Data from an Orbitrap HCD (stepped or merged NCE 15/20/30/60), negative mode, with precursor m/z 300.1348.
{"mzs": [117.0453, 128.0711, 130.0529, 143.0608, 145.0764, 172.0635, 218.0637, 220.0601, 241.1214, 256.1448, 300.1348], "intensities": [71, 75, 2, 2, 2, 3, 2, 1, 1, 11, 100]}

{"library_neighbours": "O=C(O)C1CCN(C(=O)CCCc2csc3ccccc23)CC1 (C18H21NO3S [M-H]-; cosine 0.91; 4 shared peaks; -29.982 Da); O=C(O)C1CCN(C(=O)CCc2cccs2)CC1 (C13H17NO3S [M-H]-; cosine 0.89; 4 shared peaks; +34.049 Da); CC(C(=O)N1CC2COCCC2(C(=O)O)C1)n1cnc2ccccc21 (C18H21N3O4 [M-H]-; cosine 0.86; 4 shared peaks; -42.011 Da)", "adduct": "[M-H]-", "neutral_mass": "301.1426", "formula": "C16H19N3O3", "fragments": "256.1448 C15H18N3O-; 172.0635 C10H8N2O-; 128.0711 C6H10NO2-; 117.0453 C7H5N2-", "smiles": "c1nc2ccccc2n1C(C)C(=O)N1CCC(C(=O)O)CC1"}
